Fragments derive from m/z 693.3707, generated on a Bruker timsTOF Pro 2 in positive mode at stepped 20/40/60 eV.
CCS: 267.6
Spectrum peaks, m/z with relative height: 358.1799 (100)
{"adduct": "[2M+Na]+", "formula": "C19H26FNO3", "precursor_ion": "C38H52F2N2NaO6+"}
